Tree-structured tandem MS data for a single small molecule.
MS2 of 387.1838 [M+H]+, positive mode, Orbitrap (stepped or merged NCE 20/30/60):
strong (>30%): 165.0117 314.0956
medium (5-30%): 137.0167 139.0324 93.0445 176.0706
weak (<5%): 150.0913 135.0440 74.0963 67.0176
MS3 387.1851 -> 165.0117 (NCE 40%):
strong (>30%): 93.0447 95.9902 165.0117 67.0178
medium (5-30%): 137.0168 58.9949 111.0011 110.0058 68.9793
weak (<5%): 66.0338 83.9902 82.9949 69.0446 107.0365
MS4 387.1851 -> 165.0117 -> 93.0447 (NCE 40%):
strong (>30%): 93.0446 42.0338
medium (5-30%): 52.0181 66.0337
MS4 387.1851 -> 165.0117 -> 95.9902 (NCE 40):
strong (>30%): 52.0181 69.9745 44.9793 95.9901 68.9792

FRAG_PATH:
C20H27N4O2S+ -(C13H22N2O)-> C7H5N2OS+
1. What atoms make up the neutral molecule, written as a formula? C20H26N4O2S
2. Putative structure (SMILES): C(CNC(=O)c1sc2nccn2c1C)(c1cccc(OC)c1)N(CC)CC
3. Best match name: N-[2-(diethylamino)-2-(3-methoxyphenyl)ethyl]-3-methylimidazo[2,1-b][1,3]thiazole-2-carboxamide
